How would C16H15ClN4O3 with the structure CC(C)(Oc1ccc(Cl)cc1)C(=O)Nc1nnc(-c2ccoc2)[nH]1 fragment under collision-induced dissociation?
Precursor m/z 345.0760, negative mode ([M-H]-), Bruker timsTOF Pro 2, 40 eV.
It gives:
# strong, >30%
126.996	175.026	217.073
# medium, 5-30%
231.044	259.039
# weak, <5%
147.032	149.046	151.007	159.031	161.047	189.078	199.063
